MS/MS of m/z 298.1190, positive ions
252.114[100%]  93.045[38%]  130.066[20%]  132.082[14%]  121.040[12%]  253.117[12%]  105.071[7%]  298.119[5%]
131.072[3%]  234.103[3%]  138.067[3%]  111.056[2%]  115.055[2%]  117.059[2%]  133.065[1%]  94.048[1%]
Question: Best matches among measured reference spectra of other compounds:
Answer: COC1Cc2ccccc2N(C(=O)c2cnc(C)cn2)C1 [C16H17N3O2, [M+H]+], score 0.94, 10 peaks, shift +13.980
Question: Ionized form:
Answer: [M+H]+
Question: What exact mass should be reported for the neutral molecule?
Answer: 297.1113
Question: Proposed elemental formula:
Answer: C16H15N3O3
Question: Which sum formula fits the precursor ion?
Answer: C16H16N3O3+
Question: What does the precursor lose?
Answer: CH2O2 (formic acid (or H2O + CO)) to 252.114
Question: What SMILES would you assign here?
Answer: Cc1cnc(C(=O)N2Cc3ccccc3CC2C(=O)O)cn1
Question: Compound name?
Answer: 2-(5-methylpyrazine-2-carbonyl)-1,2,3,4-tetrahydroisoquinoline-3-carboxylic acid
Question: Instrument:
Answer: Bruker timsTOF Pro 2
Question: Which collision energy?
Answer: 20/40/60 eV combined
Question: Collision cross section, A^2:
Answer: 166.1
